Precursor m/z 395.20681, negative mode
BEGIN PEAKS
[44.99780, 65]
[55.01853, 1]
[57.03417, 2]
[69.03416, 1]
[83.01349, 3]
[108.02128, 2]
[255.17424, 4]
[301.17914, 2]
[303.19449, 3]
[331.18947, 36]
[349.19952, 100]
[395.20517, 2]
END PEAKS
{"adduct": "[M+HCOO]-", "neutral_mass": "350.2093", "formula": "C20H30O5", "class": "Prenol lipids / Terpene lactones", "np_class": "Terpenoids / Diterpenoids / Labdane diterpenoids", "smiles": "C=C1CCC2C(C)(CO)C(O)CCC2(C)C1CC(O)C1=CCOC1=O", "main_family": "Acanthaceae", "instrument": "Orbitrap ID-X", "collision_energy": "NCE 15/20/60 merged"}
